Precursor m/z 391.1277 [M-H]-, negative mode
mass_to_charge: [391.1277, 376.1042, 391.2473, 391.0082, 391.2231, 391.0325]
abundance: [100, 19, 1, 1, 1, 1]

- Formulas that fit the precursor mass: C20H19F3N2O3 (+0.5 ppm), C12H22Cl2N10O (-1.4 ppm), C11H26Cl2N6O5 (+2.0 ppm), C17H26ClF5S (-3.6 ppm), C13H30FN2O4PS2 (-4.8 ppm); 75 CHNOPSFCl formulas within 5 ppm
- From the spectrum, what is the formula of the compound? C20H19F3N2O3
- Annotated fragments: 376.1042 C19H15F3N2O3-
- Putative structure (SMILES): COc1ccc(NC(=O)c2cccc(C(F)(F)F)c2)cc1N1CCCCC1=O
- Which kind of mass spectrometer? Orbitrap ID-X
- CE: NCE 20%
